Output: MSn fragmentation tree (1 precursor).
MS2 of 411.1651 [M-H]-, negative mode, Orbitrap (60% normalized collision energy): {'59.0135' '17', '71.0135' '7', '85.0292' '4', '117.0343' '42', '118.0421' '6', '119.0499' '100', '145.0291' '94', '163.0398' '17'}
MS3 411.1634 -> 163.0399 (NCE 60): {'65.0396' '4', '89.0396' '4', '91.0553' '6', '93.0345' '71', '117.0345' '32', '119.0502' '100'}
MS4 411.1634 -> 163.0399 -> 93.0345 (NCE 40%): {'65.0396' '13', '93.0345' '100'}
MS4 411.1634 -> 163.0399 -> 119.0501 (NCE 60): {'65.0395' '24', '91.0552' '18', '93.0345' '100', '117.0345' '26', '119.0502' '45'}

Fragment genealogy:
C20H27O9- -(C11H20O6)-> C9H7O3- -(C3H2O2)-> C6H5O-
C20H27O9- -(C11H20O6)-> C9H7O3- -(CO2)-> C8H7O-
Formula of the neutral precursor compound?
C20H28O9
What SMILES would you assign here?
CC(CC(C)OC1OC(CO)C(O)C(O)C1O)OC(=O)C=Cc1ccc(O)cc1
Name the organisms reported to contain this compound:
Vaccinium myrtillus
